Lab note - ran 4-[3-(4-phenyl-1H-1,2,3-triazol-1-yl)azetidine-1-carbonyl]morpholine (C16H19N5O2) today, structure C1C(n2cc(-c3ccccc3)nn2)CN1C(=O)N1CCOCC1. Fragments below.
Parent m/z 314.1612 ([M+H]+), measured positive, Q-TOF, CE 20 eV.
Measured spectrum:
low (below 5%): 70.029 / 156.081 / 199.087
mid (5-30%): 86.060 / 227.093
high (above 30% of base peak): 114.055 / 127.087 / 169.098 / 314.161
CCS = 178.8
